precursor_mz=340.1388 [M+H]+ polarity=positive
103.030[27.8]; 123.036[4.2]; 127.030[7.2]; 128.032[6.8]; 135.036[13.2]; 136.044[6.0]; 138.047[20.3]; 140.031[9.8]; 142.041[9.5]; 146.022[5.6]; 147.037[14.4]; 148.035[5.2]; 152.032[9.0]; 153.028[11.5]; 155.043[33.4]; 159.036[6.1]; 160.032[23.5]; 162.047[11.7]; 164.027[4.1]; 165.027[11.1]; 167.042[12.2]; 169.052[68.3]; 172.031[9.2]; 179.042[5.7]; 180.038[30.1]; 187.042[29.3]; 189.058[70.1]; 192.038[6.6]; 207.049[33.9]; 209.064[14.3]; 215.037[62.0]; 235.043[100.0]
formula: C15H16F3N5O
fragments: 235.043 C10H5F2N4O+, 215.037 C10H4FN4O+, 146.022 C6H3F3N+
smiles: CC1(NC(=O)Nc2ccn(-c3ncccc3C(F)(F)F)n2)CCC1
instrument: Bruker timsTOF Pro 2
collision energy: 60 eV
ccs: 175.2
